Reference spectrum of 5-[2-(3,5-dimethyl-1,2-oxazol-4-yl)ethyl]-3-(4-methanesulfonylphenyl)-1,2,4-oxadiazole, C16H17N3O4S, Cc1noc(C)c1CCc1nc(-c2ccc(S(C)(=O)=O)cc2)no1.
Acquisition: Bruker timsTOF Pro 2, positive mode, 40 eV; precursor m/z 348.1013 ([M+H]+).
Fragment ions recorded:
Ion m/z  I(rel)
110.060  100
68.050  48
118.053  13
223.018  11
82.065  10
197.038  7
124.076  4
185.095  3
184.087  3
83.049  3
Collision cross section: 189.1
